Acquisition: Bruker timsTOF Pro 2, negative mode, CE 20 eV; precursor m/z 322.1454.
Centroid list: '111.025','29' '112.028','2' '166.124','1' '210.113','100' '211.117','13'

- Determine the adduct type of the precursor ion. [M-H]-
- Formulas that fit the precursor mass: C17H22FNO4 (-1.9 ppm), C15H30ClNS2 (+5.7 ppm), C15H27F2NS2 (-8.1 ppm), C16H17N7O (+10.0 ppm); 33 CHNOPSFCl formulas within 10 ppm
- Proposed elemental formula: C17H22FNO4
- Can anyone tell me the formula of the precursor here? C17H21FNO4-
- For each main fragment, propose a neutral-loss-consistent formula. 210.113 C11H16NO3-, 111.025 C6H4FO-
- Name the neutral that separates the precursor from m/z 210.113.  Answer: C6H5FO
- Canonical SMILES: C(=O)(CCOc1ccc(F)cc1)N1CCCC(CCC(=O)O)C1
